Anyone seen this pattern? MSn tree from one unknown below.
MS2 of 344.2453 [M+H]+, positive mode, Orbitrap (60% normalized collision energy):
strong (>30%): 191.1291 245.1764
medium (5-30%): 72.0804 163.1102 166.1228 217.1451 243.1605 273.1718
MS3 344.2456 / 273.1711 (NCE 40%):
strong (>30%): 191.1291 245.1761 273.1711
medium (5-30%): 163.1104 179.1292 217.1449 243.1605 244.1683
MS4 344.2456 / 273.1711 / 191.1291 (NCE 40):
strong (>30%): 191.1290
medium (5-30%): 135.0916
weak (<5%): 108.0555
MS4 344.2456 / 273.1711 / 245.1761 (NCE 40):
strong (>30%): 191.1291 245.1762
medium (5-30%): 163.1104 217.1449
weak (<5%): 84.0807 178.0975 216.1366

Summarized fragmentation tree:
C19H30N5O+, minus C4H9N gives C15H21N4O+, minus C5H6O gives C10H15N4+
C19H30N5O+, minus C4H9N gives C15H21N4O+, minus CO gives C14H21N4+
Anyone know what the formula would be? C19H29N5O
Give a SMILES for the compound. O=C(C1CCN(c2cc(N3CCCCC3)ncn2)CC1)N1CCCC1
